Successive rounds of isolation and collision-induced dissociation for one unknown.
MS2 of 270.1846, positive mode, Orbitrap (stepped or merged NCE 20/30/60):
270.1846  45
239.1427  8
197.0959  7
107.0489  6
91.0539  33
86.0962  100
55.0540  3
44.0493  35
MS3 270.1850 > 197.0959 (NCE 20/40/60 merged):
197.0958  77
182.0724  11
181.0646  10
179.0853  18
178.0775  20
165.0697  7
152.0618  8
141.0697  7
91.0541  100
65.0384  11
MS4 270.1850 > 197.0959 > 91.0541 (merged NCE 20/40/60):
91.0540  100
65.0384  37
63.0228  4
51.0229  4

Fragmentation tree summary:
C18H24NO+ -(C4H11N)-> C14H13O+ -(C7H6O)-> C7H7+
{"adduct": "[M+H]+", "formula": "C18H23NO", "class": "Benzenoids > Benzene and substituted derivatives > Diphenylmethanes", "name": "Bifemelane", "smiles": "CNCCCCOc1ccccc1Cc1ccccc1"}
